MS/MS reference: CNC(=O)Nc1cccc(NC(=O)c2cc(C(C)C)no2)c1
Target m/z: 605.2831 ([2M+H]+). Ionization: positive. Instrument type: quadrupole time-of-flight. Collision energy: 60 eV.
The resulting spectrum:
110.0593 (I=23)
112.0764 (I=57) C6H10NO+
135.0533 (I=25)
159.0559 (I=34)
161.0346 (I=70)
176.0803 (I=20)
230.0542 (I=28)
272.1029 (I=100)
